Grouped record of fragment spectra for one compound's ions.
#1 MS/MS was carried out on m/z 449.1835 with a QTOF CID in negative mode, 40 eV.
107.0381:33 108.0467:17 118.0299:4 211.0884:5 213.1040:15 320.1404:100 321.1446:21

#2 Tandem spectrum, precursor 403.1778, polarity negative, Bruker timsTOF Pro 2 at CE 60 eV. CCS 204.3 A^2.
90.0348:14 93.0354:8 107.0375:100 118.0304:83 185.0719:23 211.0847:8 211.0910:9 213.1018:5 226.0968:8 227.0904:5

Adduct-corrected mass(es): 404.1853 from 449.1835 as [M+HCOO]-, 404.1851 from 403.1778 as [M-H]-.
1. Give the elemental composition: C23H24N4O3
2. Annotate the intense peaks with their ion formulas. from the [M-H]- precursor, 226.0968 C13H12N3O-, 185.0719 C11H9N2O-, 118.0304 C7H4NO-, 93.0354 C6H5O-, 90.0348 C6H4N-
3. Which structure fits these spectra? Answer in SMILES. O=C(Nc1cccc(C(=O)N2CCCCC2c2nc3ccccc3o2)c1)NC1CC1
